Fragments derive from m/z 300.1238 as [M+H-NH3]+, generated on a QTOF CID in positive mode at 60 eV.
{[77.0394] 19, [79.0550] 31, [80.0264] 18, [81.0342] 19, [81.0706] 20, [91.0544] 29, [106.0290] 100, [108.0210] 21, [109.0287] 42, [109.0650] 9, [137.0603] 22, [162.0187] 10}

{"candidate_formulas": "C17H20N2O4 (+2.4 ppm), C12H21ClN6O2 (+5.1 ppm), C7H22Cl2N10 (+7.8 ppm), C10H25FN4O2S2 (+8.8 ppm); 46 CHNOPSFCl formulas within 10 ppm", "formula": "C17H20N2O4", "smiles": "CCCc1occc1C(=O)Nc1ccc(OCC)cc1C(N)=O"}
